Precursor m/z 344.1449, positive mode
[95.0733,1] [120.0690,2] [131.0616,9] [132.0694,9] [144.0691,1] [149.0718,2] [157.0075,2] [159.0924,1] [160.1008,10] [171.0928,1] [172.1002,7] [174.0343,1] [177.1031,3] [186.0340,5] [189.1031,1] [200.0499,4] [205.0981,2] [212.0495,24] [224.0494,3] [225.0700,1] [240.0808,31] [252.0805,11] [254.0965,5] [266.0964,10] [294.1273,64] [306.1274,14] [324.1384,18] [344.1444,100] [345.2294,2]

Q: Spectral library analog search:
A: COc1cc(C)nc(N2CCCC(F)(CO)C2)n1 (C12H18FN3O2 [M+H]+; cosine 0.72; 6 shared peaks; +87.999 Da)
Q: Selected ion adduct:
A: [M+H]+
Q: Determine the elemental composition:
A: C15H22FN3O3S
Q: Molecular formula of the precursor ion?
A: C15H23FN3O3S+
Q: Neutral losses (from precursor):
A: FH (hydrogen fluoride) to 324.1384
Q: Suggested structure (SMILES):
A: C1N(c2ccc(S(=O)(=O)NCC3CC3)cn2)CCCC1(F)CO
Q: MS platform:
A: Bruker timsTOF Pro 2
Q: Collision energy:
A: 20/40/60 eV combined
Q: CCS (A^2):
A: 183.7
